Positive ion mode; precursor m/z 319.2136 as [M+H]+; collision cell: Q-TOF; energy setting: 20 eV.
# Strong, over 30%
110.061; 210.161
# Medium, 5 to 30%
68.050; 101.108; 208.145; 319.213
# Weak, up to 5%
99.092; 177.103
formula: C17H26N4O2
smiles: c1(CN2CCN(Cc3c(C)noc3C)C(C)C2)c(C)noc1C
